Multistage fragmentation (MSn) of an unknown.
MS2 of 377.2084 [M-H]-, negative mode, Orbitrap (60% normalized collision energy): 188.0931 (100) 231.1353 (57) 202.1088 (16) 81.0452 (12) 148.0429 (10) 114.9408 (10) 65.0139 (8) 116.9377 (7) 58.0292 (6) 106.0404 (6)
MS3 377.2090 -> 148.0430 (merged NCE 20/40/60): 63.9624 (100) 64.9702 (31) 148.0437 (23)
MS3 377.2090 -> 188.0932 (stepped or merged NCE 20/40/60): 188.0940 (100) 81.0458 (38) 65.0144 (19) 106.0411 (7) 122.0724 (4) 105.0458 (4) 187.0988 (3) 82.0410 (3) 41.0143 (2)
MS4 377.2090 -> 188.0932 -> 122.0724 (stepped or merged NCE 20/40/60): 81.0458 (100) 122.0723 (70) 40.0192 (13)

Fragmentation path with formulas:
C21H25N6O- -(C12H15NO)-> C9H10N5- -(C3H2N2)-> C6H8N3-
Question: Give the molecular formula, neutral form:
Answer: C21H26N6O
Question: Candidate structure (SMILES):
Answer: Cc1nc(NCCNC(=O)CCCc2ccccc2)cc(-n2ccnc2C)n1
